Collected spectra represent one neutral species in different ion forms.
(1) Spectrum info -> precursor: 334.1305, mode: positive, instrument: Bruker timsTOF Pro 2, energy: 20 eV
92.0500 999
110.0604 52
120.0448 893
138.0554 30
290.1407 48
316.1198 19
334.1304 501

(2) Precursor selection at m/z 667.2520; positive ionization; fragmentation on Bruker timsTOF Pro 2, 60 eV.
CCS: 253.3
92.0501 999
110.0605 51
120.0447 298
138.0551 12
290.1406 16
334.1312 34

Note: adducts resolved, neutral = 333.1232 from 334.1305 as [M+H]+; 333.1224 from 667.2520 as [2M+H]+.
{"formula": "C18H15N5O2", "fragments": "from the [M+H]+ precursor, 290.1407 C17H16N5+; 92.0500 C6H6N+", "smiles": "Cc1cccnc1-c1nc(-c2cccc(-n3c(C)c[nH]c3=O)c2)no1"}
